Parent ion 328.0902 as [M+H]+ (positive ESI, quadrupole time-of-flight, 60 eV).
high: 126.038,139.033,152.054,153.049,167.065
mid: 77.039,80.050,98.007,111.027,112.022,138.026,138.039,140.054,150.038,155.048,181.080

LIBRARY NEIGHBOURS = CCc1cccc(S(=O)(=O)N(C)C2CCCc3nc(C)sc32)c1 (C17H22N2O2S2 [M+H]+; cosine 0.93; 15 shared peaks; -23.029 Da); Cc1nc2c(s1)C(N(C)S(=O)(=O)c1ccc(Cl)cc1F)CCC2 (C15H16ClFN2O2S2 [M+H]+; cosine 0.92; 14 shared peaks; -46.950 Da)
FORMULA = C12H17N5O2S2
FRAGMENTS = 167.065 C8H11N2S+, 153.049 C7H9N2S+, 152.054 C8H10NS+, 139.033 C6H7N2S+, 126.038 C6H8NS+
RDBE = 7
GROUPS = sulfonamide, thiazole
SMILES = Cc1nc2c(s1)C(N(C)S(=O)(=O)c1cnn(C)n1)CCC2
